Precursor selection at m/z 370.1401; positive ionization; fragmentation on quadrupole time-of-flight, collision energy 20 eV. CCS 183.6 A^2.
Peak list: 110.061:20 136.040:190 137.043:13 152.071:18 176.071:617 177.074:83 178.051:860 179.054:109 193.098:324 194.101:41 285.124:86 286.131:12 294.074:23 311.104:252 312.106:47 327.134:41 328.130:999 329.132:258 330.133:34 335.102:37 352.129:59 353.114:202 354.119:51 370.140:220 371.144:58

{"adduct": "[M+H]+", "formula": "C19H19N3O5", "smiles": "CC(=O)Nc1ccc(O)c(C(=O)NCc2cccc(N3CCOC3=O)c2)c1"}
